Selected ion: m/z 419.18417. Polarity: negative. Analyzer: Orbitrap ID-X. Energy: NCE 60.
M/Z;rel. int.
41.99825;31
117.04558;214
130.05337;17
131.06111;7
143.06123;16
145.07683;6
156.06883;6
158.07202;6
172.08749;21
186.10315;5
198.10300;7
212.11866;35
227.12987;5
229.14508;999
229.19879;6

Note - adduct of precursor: [M+HCOO]-. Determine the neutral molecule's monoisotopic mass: 374.1855. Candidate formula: C21H22N6O. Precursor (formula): C22H23N6O3-. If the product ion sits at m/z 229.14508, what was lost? C9H6N2O3. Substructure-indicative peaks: 41.99825 = cyanate. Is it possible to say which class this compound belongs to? N-phenylureas. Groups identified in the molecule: tertiary amine, nitrile, urea, benzene ring, piperidine, imidazole. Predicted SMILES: CN1CCC(NC(=O)Nc2ccc(C#N)cc2)CC1c1nc2ccccc2[nH]1. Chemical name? Glasdegib.
